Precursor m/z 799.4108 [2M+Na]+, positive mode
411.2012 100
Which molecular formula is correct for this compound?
C20H28N4O4
Instrument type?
Bruker timsTOF Pro 2
Energy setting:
stepped 20/40/60 eV
Collision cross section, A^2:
282.0
